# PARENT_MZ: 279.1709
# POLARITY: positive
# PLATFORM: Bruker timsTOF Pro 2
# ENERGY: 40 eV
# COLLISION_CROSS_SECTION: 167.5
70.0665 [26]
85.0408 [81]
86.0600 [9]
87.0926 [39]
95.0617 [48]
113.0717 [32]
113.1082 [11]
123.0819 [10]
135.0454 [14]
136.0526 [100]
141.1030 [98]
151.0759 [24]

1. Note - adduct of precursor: [M+H]+
2. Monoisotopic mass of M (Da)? 278.1630
3. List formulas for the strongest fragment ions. 141.1030 C7H13N2O+; 136.0526 C8H8O2+; 95.0617 C5H7N2+; 87.0926 C4H11N2+; 85.0408 C3H5N2O+
4. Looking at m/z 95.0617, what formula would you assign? C5H7N2+
5. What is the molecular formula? C15H22N2O3
6. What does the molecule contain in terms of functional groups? amide, methoxy, primary amine, benzene ring, pyrrolidine
7. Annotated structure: O(C)c1cc(C)ccc1OCCC(=O)N1CCC(N)C1
